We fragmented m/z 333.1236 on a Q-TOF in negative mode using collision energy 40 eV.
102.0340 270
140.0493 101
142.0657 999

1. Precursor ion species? [M-H]-
2. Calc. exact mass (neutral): 334.1317
3. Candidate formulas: C13H15FN8O2 (+2.0 ppm), C20H18N2O3 (-2.6 ppm), C13H23F4O3P (-3.6 ppm), C21H16F2N2 (+8.1 ppm), C15H18N4O5 (+9.4 ppm); 63 CHNOPSFCl formulas within 10 ppm
4. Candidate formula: C20H18N2O3
5. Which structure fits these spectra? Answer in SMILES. N#Cc1ccc(C2C(C(=O)O)CC(=O)N2CCc2ccccc2)cc1
